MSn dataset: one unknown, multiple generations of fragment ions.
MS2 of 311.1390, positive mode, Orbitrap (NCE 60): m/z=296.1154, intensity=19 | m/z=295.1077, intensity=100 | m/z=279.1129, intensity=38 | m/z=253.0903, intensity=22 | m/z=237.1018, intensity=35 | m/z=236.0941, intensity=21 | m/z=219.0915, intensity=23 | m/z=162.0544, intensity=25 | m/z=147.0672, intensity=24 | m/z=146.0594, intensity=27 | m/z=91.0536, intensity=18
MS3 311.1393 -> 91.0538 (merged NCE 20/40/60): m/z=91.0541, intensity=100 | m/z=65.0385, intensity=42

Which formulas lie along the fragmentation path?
C18H19N2O3+ -(C11H12N2O3)-> C7H7+
adduct	[M+H]+
formula	C18H18N2O3
smiles	COc1ccc(-c2n[nH]c(C)c2-c2ccccc2OC)c(O)c1
